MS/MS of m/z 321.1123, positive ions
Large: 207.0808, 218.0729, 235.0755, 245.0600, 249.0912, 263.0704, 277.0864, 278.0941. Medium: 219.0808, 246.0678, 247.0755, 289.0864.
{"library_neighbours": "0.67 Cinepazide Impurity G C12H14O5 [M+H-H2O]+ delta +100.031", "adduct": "[M+H-H2O]+", "candidate_formulas": "C16H14F4N4 (+0.4 ppm), C20H18O5 (+0.5 ppm), C21H22S2 (-2.1 ppm); 38 CHNOPSFCl formulas within 5 ppm", "formula": "C20H18O5", "class": "Benzofurans", "smiles": "COc1ccc2oc(C(O)c3c(C)oc4ccc(OC)cc34)cc2c1", "instrument": "Orbitrap ID-X", "collision_energy": "NCE 60"}
